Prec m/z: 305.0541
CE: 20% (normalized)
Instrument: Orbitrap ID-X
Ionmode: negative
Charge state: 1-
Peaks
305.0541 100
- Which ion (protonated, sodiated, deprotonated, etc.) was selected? [M-H]-
- Neutral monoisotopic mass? 306.0616
- Possible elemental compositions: C8H17F2N2O4PS (-0.3 ppm), C15H9F3N2O2 (-0.8 ppm), C8H9F3N8S (-3.0 ppm), C12H19ClN2OS2 (-4.4 ppm); 39 CHNOPSFCl formulas within 5 ppm
- Formula: C15H9F3N2O2
- Calc. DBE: 11
